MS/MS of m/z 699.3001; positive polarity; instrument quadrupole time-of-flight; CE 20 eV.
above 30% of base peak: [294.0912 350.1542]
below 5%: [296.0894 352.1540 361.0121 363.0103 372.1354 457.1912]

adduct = [2M+H]+
neutral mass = 349.1460
formula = C17H23N3O3S
precursor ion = C34H47N6O6S2+
